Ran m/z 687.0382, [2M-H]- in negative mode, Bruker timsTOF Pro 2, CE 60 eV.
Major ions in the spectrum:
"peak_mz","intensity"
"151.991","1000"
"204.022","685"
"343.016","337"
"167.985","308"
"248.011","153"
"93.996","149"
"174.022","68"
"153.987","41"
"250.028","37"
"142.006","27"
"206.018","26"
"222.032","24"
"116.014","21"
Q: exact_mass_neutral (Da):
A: 344.0234
Q: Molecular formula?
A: C13H13ClN2O5S
Q: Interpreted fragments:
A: 167.985 C7H3ClNO2-; 151.991 C7H3ClNO-; 93.996 CH4NO2S-
Q: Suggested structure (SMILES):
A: CNS(=O)(=O)c1cc(C(=O)Nc2ccc(Cl)cc2O)c(C)o1
Q: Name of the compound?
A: N-(4-chloro-2-hydroxyphenyl)-2-methyl-5-(methylsulfamoyl)furan-3-carboxamide
